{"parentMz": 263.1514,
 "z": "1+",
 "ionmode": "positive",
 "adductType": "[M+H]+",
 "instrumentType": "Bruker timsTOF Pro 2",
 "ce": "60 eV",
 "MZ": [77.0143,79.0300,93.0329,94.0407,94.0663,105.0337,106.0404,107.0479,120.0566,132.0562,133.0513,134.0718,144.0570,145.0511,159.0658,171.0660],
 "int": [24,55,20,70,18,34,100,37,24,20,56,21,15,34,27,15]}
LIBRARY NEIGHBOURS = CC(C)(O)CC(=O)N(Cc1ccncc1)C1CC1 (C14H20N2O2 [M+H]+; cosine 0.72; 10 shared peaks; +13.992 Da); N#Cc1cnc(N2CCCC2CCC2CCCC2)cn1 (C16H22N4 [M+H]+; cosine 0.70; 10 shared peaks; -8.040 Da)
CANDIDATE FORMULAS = C13H18N4O2 (+4.4 ppm), C13H26OS2 (+6.2 ppm), C10H22N4O2S (-8.5 ppm); 10 CHNOPSFCl formulas within 10 ppm
FORMULA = C13H18N4O2
SMILES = COCC1CN(c2cnc(C#N)cn2)CC(C)(C)O1
